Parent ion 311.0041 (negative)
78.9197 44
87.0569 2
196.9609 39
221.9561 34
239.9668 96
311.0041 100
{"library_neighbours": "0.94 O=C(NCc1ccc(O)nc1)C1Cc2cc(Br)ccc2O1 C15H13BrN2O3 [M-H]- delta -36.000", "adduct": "[M-H]-", "formula": "C12H13BrN2O3", "precursor_ion": "C12H12BrN2O3-", "diagnostic_ions": "78.9197 = bromide", "smiles": "c12cc(Br)ccc1OC(C(=O)NCCC(N)=O)C2", "instrument": "Bruker timsTOF Pro 2", "collision_energy": "20/40/60 eV combined", "ccs": "160.1"}
